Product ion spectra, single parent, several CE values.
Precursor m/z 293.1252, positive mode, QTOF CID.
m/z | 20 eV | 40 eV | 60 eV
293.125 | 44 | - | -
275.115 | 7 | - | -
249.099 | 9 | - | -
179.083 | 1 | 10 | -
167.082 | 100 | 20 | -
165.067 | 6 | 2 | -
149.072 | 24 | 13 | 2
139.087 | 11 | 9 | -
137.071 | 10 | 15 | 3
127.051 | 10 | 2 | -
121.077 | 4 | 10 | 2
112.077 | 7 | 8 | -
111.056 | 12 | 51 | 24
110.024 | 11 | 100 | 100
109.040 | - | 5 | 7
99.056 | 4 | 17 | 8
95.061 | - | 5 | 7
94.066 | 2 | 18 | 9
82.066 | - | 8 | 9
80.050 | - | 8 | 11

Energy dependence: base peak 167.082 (C8H11N2O2+) at low CE -> 110.024 (C5H4NO2+) at high CE.
Adduct	[M+H]+
Fragments	179.083 C9H11N2O2+; 167.082 C8H11N2O2+; 149.072 C8H9N2O+; 139.087 C7H11N2O+; 137.071 C7H9N2O+; 121.077 C7H9N2+; 111.056 C5H7N2O+; 110.024 C5H4NO2+
Formula	C13H16N4O4
Smiles	c1c(OC2COCC2NC(=O)c2cc(C)on2)cnn1C
